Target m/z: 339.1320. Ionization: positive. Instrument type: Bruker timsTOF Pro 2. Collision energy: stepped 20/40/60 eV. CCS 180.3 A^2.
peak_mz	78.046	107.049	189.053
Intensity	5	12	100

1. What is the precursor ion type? [M+H]+
2. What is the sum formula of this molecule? C17H17F3N2O2
3. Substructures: amide, secondary amine, benzene ring, trifluoromethyl
4. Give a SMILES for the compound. NC(=O)C(NCc1ccc(OCC(F)(F)F)cc1)c1ccccc1
